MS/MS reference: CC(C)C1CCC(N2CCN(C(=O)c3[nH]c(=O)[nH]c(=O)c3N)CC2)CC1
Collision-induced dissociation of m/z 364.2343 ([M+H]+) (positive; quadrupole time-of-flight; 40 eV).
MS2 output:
intense (over 30%): 87.092 154.025 223.084 240.110
moderate (5 to 30%): 69.071 83.086 113.071 126.030 152.046 178.062 180.041 194.057 195.088 197.067 211.218 364.235
faint (up to 5%): 85.076 163.015 206.056 222.099
Collision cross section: 196.7
